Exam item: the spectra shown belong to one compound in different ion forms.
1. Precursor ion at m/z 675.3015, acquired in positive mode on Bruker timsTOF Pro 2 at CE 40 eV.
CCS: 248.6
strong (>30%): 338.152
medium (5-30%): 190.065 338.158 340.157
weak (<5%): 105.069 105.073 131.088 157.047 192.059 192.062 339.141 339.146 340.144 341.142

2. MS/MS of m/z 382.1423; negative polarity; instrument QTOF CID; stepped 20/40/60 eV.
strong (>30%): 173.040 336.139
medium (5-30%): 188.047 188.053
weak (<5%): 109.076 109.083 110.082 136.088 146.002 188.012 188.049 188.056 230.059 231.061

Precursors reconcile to 337.1471 from 675.3015 as [2M+H]+; 337.1441 from 382.1423 as [M+HCOO]-.
formula	C16H23N3O3S
fragments	from the [M+HCOO]- precursor, 336.139 C16H22N3O3S-; 230.059 C8H12N3O3S-; 146.002 C3H4N3O2S-; 109.076 C6H9N2-
smiles	CC(c1ccccc1)C(CO)NS(=O)(=O)c1cn(C(C)C)cn1
